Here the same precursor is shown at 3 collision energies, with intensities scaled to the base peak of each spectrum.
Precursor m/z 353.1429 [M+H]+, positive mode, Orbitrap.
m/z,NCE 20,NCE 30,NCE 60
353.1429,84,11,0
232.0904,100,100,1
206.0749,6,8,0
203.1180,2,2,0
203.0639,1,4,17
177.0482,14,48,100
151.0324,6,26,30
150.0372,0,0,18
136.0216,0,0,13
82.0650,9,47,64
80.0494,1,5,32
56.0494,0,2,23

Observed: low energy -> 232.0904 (C12H14N3S+) base peak; high energy -> 177.0482 (C9H9N2S+) base peak.
Which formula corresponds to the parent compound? C19H20N4OS. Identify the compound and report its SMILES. O=C(CN1CCN(c2nc3ccccc3s2)CC1)Nc1ccccc1.
